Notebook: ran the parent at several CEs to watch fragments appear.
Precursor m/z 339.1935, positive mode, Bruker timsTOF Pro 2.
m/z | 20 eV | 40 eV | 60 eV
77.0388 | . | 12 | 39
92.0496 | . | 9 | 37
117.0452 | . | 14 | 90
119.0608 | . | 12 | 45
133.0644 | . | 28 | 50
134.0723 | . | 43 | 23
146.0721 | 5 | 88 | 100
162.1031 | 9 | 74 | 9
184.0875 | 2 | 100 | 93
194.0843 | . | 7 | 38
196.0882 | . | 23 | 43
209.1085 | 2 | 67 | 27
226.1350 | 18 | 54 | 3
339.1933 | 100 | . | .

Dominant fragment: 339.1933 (C18H23N6O+) at low energy, 146.0721 (C8H8N3+) at high energy.
{"adduct": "[M+H]+", "fragments": "226.1350 C14H16N3+; 209.1085 C14H13N2+; 196.0882 C12H10N3+; 194.0843 C13H10N2+; 184.0875 C11H10N3+; 162.1031 C9H12N3+; 146.0721 C8H8N3+; 134.0723 C7H8N3+", "formula": "C18H22N6O", "smiles": "COCc1n[nH]c(C2CN(c3nc(C)ccc3C#N)CC2C2CC2)n1"}
